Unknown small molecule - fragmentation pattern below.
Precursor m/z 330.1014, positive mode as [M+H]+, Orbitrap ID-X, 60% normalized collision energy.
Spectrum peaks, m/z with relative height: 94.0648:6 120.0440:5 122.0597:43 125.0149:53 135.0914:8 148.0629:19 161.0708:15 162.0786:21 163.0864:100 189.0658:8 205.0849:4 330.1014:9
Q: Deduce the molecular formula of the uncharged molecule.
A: C17H16ClN3O2
Q: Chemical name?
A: N-[(3-CHLOROPHENYL)METHYL]-1,5-DIMETHYL-4-OXO-1H,4H,5H-PYRROLO[3,2-C]PYRIDINE-2-CARBOXAMIDE
Q: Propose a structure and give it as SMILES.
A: Cn1ccc2c(cc(C(=O)NCc3cccc(Cl)c3)n2C)c1=O
